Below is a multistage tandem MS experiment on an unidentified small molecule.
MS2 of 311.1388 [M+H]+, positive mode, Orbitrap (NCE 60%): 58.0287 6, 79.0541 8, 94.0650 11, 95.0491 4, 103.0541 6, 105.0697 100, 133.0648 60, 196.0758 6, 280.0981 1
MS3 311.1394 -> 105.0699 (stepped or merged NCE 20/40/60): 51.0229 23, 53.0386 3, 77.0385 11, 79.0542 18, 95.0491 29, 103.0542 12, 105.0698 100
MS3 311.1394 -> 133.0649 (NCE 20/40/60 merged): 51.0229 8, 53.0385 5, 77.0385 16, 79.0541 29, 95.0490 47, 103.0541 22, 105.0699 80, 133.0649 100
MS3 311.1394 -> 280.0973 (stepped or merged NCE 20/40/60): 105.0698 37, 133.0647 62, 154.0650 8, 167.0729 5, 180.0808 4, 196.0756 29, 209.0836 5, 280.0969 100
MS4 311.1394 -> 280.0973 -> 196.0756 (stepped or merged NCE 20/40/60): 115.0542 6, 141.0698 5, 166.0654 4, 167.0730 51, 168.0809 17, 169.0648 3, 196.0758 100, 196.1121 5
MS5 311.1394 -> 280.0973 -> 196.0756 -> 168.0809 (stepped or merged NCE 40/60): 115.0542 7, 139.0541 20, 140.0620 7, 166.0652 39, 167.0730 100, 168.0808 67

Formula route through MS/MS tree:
C18H19N2O3+ -(C10H10N2O3)-> C8H9+
C18H19N2O3+ -(C9H10N2O2)-> C9H9O+
C18H19N2O3+ -(CH5N)-> C17H14NO3+ -(C4H4O2)-> C13H10NO+ -(CO)-> C12H10N+
Neutral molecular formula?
C18H18N2O3
Resolved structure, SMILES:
CNC(=O)c1cccc(NC(=O)C2CCOc3ccccc32)c1
